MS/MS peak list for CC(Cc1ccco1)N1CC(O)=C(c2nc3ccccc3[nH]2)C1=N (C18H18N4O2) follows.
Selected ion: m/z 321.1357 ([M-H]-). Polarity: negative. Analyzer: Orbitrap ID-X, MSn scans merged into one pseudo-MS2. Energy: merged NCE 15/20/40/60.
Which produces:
+, 0-5%: 41.0144 41.9983 130.0537 155.0489 321.1349
++, 5-30%: 82.0171 131.0614 141.0459 143.0614 168.0566 186.0670
+++, 30-100%: 213.0777
